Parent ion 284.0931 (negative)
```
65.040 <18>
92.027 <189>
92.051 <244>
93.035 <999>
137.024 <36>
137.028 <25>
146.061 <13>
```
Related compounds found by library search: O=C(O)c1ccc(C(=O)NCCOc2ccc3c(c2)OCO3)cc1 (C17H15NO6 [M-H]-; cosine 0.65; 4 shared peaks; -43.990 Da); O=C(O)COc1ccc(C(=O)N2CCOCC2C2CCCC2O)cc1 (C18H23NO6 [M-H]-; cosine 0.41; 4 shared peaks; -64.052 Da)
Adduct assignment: [M-H]-
Theoretical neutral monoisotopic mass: 285.1001
Composition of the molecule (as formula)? C16H15NO4
Composition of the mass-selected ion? C16H14NO4-
Main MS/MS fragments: 137.024 C7H5O3-, 93.035 C6H5O-, 92.051 C6H6N-, 92.027 C6H4O-
SMILES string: CC(OC(=O)c1cccc(O)c1)C(=O)Nc1ccccc1
Instrument: Bruker timsTOF Pro 2
Energy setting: 60 eV
CCS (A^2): 170.6
